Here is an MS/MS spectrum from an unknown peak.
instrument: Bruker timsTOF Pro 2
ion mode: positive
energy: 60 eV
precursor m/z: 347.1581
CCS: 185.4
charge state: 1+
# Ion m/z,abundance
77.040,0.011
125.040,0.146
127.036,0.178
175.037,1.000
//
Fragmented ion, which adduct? [M+H]+. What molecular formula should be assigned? C16H21F3N2O3. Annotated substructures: amide, benzene ring, trifluoromethyl. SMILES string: CCC(=O)NCC(=O)NCc1ccc(OC(C)C)cc1C(F)(F)F.
